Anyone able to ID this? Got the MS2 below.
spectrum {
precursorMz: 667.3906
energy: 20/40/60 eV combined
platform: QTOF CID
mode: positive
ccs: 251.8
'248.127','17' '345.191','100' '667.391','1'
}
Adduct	[2M+Na]+
Neutral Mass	322.2005
Formula	C16H26N4O3
Smiles	Cn1cnnc1CC1(O)CCCN(C(=O)COC2CCCC2)C1
